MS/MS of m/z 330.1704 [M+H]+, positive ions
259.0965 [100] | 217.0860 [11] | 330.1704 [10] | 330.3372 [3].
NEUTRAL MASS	329.1627
CANDIDATE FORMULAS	C12H23N7O2S (-0.8 ppm), C12H29ClN3O3P (-1.2 ppm), C19H23NO4 (+1.3 ppm), C17H25F2NOS (+1.9 ppm), C20H19N5 (-2.8 ppm); 17 CHNOPSFCl formulas within 5 ppm
FORMULA	C19H23NO4
FRAGMENTS	259.0965 C15H15O4+, 217.0860 C13H13O3+
RDBE	9
GROUPS	amide; methoxy; benzene ring; pyrrolidine
SMILES	COc1ccc2c(C)c(CCC(=O)N3CCCC3)c(=O)oc2c1C
NAME	EiM17-00338
INSTRUMENT	Orbitrap ID-X
COLLISION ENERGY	20% (normalized)
